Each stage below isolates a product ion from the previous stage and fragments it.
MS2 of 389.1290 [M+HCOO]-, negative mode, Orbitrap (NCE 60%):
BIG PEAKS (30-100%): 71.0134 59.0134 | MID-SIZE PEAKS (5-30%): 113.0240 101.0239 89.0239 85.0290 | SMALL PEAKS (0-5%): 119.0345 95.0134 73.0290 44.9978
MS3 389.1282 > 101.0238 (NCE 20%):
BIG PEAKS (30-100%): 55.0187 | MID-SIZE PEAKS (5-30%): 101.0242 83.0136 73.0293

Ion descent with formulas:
C13H25O13- -(C9H20O10)-> C4H5O3-
So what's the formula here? C12H24O11
Molecule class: Fatty Acyls / Fatty acyl glycosides
Which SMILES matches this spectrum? OC(CO)C(OC1OC(CO)C(O)C(O)C1O)C(O)C(O)CO
What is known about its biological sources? Helianthus annuus
